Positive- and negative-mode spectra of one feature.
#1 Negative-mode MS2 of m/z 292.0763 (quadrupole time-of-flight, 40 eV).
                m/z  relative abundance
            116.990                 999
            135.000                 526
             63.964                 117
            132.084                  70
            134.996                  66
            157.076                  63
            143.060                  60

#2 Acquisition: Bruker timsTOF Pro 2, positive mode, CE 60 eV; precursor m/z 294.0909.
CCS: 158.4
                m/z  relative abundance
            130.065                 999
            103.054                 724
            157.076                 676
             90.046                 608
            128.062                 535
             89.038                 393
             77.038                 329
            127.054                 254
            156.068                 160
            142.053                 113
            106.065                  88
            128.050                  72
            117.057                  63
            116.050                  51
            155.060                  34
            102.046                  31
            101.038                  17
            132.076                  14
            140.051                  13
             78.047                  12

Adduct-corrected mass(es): 293.0836 from 292.0763 as [M-H]-; 293.0836 from 294.0909 as [M+H]+.
formula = C13H15N3O3S
fragments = from the [M-H]- precursor, 157.076 C10H9N2-, 143.060 C9H7N2-, 116.990 C3H3NO2S-, 63.964 O2S-
smiles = CC(C(N)=O)S(=O)(=O)Cc1ccc(-n2cccn2)cc1
